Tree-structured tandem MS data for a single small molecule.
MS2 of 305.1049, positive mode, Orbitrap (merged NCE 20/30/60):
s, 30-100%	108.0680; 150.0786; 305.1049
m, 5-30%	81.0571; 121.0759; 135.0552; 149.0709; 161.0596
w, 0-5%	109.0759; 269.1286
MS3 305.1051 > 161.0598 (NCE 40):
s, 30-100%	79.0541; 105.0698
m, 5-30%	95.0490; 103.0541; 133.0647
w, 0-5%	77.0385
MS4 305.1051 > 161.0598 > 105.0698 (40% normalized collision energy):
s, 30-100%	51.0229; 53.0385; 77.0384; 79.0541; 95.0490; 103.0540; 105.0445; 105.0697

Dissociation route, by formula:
C16H18ClN2O2+ -(C6H9ClN2)-> C10H9O2+ -(C2O2)-> C8H9+
Ionized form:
[M+H]+
Elemental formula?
C16H17ClN2O2
What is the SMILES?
Cc1cc(C)c(OCC(=O)Nc2cccc(C)n2)c(Cl)c1
